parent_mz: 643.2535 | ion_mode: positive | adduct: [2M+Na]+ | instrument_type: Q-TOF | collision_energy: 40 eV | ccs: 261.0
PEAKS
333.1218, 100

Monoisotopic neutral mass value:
310.1317
Molecular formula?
C18H18N2O3
Anyone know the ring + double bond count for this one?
11
